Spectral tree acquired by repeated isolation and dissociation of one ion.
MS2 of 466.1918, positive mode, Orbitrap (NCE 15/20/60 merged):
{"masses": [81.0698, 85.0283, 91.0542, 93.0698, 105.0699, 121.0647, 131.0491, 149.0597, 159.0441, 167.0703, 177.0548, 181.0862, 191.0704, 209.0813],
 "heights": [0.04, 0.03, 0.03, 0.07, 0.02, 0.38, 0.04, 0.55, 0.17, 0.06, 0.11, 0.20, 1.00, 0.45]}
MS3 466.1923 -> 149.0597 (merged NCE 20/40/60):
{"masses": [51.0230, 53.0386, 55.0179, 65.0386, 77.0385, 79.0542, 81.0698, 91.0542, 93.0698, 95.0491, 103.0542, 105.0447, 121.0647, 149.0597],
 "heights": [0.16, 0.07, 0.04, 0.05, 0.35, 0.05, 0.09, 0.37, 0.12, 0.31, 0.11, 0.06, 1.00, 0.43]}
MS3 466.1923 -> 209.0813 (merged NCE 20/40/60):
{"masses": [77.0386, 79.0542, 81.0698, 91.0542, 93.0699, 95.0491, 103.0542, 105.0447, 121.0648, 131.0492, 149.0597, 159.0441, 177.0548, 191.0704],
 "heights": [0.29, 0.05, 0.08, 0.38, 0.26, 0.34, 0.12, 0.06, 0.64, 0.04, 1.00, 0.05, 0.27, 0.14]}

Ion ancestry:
C19H32NO12+ -(C10H23NO10)-> C9H9O2+
C19H32NO12+ -(C8H19NO8)-> C11H13O4+
1. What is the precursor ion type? [M+NH4]+
2. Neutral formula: C19H28O12
3. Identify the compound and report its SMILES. COC(=O)C1=COC(OC2OC(CO)C(O)C(O)C2O)C2C1C(O)CC2(C)OC(C)=O
4. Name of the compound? 8-O-Acetyl shanzhiside methyl ester
5. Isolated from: Barleria lupulina, Barleria prionitis and 8 more
